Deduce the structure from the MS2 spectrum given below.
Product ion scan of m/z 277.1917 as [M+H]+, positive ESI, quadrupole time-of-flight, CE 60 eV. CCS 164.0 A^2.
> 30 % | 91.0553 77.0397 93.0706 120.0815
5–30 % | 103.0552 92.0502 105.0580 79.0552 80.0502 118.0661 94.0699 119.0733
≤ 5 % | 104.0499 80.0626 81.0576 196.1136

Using [M+H]+, the arithmetic 277.1917 - 1.0073 gives 276.1844 Da for M.
Considering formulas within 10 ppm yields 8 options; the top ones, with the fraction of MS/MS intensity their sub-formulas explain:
C9H24N8S -0.1 ppm, 29%
C16H24N2O2 +2.3 ppm, 98%
C9H21FN8O +7.9 ppm, 52%
Formula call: C16H24N2O2 | +2.3 ppm | RDBE 6
Product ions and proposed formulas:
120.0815 C8H10N+, loss of C8H15NO2
103.0552 C8H7+, loss of C8H18N2O2
93.0706 C7H9+, loss of C9H16N2O2
92.0502 C6H6N+, loss of C10H19NO2
91.0553 C7H7+, loss of C9H18N2O2
Give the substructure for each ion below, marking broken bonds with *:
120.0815 *c1cccc(C(C)C)n1
Assigned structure CC(C)c1cccc(C(=O)N2CCCC(C)(O)CC2)n1; molecular formula C16H24N2O2.
